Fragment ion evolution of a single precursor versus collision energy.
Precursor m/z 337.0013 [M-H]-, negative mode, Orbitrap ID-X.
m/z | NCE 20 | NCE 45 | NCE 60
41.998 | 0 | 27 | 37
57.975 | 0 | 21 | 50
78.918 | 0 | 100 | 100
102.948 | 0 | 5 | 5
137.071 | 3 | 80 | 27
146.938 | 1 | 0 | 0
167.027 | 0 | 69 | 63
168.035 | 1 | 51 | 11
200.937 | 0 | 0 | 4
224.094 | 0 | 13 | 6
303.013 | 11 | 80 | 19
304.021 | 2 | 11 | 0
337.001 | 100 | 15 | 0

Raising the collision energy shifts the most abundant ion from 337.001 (C14H14BrN2OS-) to 78.918 (Br-).
Major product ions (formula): 168.035 C7H8N2OS-; 167.027 C7H7N2OS-; 137.071 C7H9N2O-; 78.918 Br-; 41.998 CNO-. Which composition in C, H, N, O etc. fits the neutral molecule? C14H15BrN2OS. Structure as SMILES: CCc1c(C)[nH]c(SCc2ccc(Br)cc2)nc1=O.
